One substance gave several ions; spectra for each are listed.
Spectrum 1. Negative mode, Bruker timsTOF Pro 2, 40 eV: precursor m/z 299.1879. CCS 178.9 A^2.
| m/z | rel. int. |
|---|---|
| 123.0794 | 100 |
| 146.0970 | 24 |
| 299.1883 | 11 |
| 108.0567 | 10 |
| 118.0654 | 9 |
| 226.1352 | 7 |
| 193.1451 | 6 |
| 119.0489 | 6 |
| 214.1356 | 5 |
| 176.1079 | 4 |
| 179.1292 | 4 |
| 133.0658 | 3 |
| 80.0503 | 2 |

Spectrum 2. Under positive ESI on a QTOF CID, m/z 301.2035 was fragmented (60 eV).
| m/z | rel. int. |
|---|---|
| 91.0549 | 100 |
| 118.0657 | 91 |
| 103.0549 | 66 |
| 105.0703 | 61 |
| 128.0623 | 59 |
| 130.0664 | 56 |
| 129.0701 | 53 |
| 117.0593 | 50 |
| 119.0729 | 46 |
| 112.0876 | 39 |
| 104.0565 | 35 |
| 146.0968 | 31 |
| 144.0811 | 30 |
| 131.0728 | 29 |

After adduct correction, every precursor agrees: 300.1952 from 299.1879 as [M-H]-; 300.1962 from 301.2035 as [M+H]+.
FORMULA	C17H24N4O
FRAGMENTS	from the [M+H]+ precursor, 128.0623 C10H8+, 118.0657 C8H8N+, 105.0703 C8H9+, 103.0549 C8H7+, 91.0549 C7H7+
SMILES	CC(C)c1nc(CN2CC(c3ccccc3)OCC2C)n[nH]1
